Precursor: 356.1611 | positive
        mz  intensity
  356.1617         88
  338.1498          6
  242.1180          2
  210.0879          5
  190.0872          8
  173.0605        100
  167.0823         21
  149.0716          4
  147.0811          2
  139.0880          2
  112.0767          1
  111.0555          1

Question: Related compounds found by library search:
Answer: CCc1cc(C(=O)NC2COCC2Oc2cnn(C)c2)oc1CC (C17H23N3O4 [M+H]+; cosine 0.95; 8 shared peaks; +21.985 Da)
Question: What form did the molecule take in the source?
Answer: [M+H]+
Question: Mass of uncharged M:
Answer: 355.1532
Question: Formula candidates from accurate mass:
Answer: C19H21N3O4 (+1.7 ppm), C16H28ClF2NOS (-2.8 ppm), C12H26N3O7P (+8.4 ppm); 60 CHNOPSFCl formulas within 10 ppm
Question: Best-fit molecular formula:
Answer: C19H21N3O4
Question: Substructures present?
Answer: amide, benzene ring, furan, pyrazole
Question: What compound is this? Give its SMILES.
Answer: Cc1c(C(=O)NC2COCC2Oc2cnn(C)c2)oc2c(C)cccc12
Question: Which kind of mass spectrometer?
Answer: Bruker timsTOF Pro 2
Question: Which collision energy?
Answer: 20 eV
Question: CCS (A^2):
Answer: 181.8
